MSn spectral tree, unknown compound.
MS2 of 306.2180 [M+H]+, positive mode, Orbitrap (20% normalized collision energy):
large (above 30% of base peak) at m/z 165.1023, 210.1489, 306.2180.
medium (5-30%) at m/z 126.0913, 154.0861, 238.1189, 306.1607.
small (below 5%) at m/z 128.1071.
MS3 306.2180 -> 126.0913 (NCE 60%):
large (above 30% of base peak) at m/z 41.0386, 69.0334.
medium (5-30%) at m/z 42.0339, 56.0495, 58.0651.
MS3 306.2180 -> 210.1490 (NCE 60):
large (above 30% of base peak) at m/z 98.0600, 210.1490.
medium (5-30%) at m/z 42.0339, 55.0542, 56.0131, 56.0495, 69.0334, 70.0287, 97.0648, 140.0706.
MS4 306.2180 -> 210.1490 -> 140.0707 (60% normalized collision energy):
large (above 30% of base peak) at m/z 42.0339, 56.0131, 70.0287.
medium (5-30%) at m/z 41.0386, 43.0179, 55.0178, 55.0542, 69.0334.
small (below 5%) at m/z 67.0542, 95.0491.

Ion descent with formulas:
C17H28N3O2+ -(C10H16N2O)-> C7H12NO+
C17H28N3O2+ -(C5H8N2)-> C12H20NO2+ -(C5H10)-> C7H10NO2+
1. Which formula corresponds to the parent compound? C17H27N3O2
2. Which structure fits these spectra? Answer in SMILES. Cc1cc(C)n(CCCC(=O)N2CCC3(CCCO3)CC2)n1
